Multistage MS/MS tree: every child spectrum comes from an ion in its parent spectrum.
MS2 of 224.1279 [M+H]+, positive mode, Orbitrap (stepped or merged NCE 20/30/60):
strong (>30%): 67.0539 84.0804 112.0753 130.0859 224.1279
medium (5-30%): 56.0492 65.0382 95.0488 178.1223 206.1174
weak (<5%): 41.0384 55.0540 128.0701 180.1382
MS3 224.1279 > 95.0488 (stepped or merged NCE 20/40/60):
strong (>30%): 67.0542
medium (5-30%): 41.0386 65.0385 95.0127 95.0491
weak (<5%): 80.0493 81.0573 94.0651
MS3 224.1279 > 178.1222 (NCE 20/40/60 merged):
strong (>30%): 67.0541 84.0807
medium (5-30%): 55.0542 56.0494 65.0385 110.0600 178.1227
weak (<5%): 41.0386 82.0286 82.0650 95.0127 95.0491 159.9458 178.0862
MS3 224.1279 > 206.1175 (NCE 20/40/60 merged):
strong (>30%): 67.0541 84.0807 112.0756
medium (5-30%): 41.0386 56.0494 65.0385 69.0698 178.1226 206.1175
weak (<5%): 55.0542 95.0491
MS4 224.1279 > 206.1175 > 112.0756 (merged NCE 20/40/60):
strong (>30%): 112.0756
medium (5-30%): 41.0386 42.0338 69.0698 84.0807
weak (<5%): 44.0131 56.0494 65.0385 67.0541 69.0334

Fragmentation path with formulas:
C12H18NO3+ -(C6H11NO2)-> C6H7O+
C12H18NO3+ -(CH2O2)-> C11H16NO+
C12H18NO3+ -(H2O)-> C12H16NO2+ -(C6H6O)-> C6H10NO+
1. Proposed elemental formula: C12H17NO3
2. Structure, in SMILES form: O=C(O)C1CCCN(C(=O)C2CC=CC2)C1
